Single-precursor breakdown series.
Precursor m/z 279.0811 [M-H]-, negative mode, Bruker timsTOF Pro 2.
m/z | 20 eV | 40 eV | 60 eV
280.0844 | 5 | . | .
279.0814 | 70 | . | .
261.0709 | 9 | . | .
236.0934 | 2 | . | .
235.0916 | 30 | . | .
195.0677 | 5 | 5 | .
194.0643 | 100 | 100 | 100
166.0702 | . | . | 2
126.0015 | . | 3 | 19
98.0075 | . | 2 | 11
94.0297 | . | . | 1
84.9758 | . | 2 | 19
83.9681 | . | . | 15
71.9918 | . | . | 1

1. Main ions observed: 235.0916 C12H15N2OS-, 194.0643 C10H12NOS-, 126.0015 C5H4NOS-, 98.0075 C4H4NS-
2. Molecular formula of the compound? C13H16N2O3S
3. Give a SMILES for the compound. Cc1nscc1C(=O)N1CC2CCCC2C1C(=O)O
